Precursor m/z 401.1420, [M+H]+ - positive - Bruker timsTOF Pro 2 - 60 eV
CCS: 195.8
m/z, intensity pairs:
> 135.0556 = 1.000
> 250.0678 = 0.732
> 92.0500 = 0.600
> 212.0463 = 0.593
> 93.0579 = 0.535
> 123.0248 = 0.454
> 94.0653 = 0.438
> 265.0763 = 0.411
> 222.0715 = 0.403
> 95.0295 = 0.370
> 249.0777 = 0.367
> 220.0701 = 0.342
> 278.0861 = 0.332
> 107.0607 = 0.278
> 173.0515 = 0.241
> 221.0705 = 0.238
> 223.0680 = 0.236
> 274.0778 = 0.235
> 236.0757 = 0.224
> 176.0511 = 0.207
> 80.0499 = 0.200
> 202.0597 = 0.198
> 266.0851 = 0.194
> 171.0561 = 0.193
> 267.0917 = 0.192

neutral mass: 400.1336
candidate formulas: C19H25FO6S (-2.2 ppm), C23H17FN4O2 (+2.9 ppm), C19H23ClF2N2O3 (-4.5 ppm); 159 CHNOPSFCl formulas within 10 ppm
formula: C23H17FN4O2
rdbe: 17
groups: lactam; phenol; benzene ring; pyridine; pyrazole; aryl fluoride
name: 4-(4-fluorophenyl)-3-(2-hydroxyphenyl)-5-[(pyridin-3-yl)methyl]-1H,4H,5H,6H-pyrrolo[3,4-c]pyrazol-6-one
smiles: O=C1c2[nH]nc(-c3ccccc3O)c2C(c2ccc(F)cc2)N1Cc1cccnc1
